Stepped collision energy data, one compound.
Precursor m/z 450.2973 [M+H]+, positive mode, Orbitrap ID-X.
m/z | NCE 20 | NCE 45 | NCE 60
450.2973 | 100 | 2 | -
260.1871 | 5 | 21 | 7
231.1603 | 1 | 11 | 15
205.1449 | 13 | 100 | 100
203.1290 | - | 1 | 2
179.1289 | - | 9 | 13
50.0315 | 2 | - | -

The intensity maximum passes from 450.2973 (C25H36N7O+) at low energy to 205.1449 (C11H17N4+) at high energy.
FRAGMENTS	260.1871 C14H22N5+, 231.1603 C13H19N4+, 205.1449 C11H17N4+, 179.1289 C9H15N4+
FORMULA	C25H35N7O
SMILES	Cc1cc(N2CCCC2)nc(N2CCN(CC(=O)N3CCN(c4ccccc4)CC3)CC2)n1
